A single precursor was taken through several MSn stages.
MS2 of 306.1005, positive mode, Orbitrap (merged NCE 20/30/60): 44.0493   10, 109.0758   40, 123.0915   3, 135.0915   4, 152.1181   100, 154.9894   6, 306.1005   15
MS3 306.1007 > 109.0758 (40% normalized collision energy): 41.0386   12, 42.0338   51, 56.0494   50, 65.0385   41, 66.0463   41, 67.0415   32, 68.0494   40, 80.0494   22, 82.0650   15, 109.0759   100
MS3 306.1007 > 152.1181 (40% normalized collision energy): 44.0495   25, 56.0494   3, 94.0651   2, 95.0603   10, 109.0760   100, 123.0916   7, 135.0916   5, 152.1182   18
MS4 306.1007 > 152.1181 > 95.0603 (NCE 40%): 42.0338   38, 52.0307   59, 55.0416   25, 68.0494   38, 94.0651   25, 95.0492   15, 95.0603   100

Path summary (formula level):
C15H17ClN3O2+ -(C9H8ClNO2)-> C6H9N2+
C15H17ClN3O2+ -(C7H3ClO2)-> C8H14N3+ -(C3H7N)-> C5H7N2+
Question: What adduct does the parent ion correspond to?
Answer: [M+H]+
Question: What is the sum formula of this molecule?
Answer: C15H16ClN3O2
Question: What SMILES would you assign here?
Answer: Cn1ncc2c1CCCN(C(=O)c1ccc(Cl)cc1O)C2
